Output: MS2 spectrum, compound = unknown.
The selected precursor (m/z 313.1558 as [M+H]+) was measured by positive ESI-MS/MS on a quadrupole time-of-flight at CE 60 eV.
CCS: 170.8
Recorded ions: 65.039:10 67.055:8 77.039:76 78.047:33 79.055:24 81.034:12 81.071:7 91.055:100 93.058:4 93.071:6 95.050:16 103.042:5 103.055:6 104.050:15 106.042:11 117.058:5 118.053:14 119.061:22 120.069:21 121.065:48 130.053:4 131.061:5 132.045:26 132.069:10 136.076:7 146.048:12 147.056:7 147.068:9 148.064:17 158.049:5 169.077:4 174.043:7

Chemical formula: C18H20N2O3. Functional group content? methoxy, benzene ring. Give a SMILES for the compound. COc1cccc(Cc2noc(C34CC3COC43CCC3)n2)c1.
